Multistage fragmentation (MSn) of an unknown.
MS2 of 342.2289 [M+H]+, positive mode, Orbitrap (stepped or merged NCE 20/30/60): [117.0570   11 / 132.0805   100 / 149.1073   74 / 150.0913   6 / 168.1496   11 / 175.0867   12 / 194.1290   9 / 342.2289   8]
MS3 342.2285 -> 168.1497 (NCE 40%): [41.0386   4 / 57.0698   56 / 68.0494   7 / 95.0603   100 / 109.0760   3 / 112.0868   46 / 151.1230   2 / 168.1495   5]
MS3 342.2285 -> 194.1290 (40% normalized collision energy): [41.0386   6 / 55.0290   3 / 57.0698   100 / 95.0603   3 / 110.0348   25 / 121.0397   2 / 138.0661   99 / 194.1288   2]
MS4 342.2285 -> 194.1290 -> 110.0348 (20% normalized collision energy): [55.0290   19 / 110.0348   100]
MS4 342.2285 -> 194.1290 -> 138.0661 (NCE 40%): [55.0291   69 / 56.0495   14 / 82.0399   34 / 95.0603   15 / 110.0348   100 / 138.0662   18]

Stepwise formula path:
C19H28N5O+ -(C10H10N2O)-> C9H18N3+
C19H28N5O+ -(C9H12N2)-> C10H16N3O+ -(C4H8)-> C6H8N3O+
What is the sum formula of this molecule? C19H27N5O. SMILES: c1ccnc2c1CCCC2NC(=O)Nc1cnn(CC(C)C)c1CC.
